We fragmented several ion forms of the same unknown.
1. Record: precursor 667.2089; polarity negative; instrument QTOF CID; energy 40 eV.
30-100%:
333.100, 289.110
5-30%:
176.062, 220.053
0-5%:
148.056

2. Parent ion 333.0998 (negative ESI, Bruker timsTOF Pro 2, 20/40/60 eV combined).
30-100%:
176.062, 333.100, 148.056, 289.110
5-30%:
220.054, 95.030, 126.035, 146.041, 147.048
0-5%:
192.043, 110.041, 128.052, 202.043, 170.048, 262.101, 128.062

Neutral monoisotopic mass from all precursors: 334.1081 from 667.2089 as [2M-H]-, 334.1071 from 333.0998 as [M-H]-.
{"formula": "C15H15FN4O4", "fragments": "from the [M-H]- precursor, 289.110 C14H14FN4O2-; 176.062 C9H7FN3-; 95.030 C6H4F-", "smiles": "Cc1c(C(=O)N2CCOCC2C(=O)O)nnn1-c1ccc(F)cc1"}
